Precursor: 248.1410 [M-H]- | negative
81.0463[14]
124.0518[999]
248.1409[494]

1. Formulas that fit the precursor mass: C13H19N3O2 (+2.2 ppm), C10H20FN3O3 (-2.4 ppm), C11H24NO3P (-4.4 ppm), C12H24ClNO2 (-5.1 ppm), C8H20ClN7 (+5.6 ppm)
2. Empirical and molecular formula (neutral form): C13H19N3O2
3. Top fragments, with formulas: 124.0518 C5H6N3O-
4. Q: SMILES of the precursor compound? Cc1cc(NC(=O)CC2CCCCC2)nc(=O)[nH]1
5. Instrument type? Bruker timsTOF Pro 2
6. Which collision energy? 20 eV
7. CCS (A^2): 166.3
